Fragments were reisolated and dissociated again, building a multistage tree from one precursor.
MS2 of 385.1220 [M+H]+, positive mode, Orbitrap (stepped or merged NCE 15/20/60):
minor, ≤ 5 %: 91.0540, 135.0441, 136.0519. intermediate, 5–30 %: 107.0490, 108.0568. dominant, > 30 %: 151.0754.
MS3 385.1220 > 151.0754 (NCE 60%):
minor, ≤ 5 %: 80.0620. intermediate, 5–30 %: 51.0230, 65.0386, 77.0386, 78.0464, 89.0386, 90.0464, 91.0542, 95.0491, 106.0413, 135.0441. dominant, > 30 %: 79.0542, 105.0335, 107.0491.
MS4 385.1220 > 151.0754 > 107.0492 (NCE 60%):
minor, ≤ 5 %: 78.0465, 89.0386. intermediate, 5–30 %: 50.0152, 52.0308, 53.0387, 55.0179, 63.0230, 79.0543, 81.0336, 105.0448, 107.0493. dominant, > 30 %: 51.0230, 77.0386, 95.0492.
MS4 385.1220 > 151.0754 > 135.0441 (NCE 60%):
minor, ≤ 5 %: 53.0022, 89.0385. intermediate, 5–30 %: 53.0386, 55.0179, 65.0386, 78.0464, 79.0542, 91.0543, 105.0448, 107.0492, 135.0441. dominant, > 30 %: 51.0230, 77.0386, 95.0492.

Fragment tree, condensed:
C20H21N2O4S+ -(C11H10N2O2S)-> C9H11O2+ -(C2H4O)-> C7H7O+
C20H21N2O4S+ -(C11H10N2O2S)-> C9H11O2+ -(CH4)-> C8H7O2+
formula	C20H20N2O4S
smiles	O1COc2cc(-c3nc(CNCc4ccc(OC)c(OC)c4)cs3)ccc21
